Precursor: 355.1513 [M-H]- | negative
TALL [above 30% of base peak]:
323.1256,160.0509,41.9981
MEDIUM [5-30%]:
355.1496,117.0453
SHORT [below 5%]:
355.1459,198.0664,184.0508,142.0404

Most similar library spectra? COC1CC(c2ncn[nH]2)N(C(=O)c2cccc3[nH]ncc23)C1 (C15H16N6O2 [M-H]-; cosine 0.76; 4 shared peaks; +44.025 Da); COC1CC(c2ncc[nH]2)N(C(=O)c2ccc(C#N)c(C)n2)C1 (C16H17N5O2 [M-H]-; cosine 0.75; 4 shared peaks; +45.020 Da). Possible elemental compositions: C11H21N10O2P (-0.2 ppm), C17H20N6O3 (-3.1 ppm), C14H29O8P (-4.0 ppm), C15H29ClO7 (-4.5 ppm); 35 CHNOPSFCl formulas within 5 ppm. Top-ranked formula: C17H20N6O3. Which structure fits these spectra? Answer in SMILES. CCn1c(C2CC(OC)CN2C(=O)c2ccc3nccn3c2)n[nH]c1=O. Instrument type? Orbitrap ID-X. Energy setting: stepped or merged NCE 15/20/60.
